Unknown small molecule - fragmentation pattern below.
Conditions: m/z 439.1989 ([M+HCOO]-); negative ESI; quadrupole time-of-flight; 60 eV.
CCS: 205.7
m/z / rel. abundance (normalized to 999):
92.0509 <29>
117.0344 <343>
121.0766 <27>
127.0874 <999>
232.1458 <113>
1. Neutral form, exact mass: 394.2005
2. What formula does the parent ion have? C23H27N4O5-
3. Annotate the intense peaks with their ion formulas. 232.1458 C13H18N3O-, 127.0874 C6H11N2O-, 117.0344 C8H5O-
4. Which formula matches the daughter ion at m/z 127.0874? C6H11N2O-
5. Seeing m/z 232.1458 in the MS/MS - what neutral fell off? C10H9NO4
6. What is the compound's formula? C22H26N4O3
7. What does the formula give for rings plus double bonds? 12
8. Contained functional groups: amide, urea, benzene ring, piperidine
9. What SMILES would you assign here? NC(=O)Nc1ccc(CNC(=O)C2CCCN(C(=O)Cc3ccccc3)C2)cc1
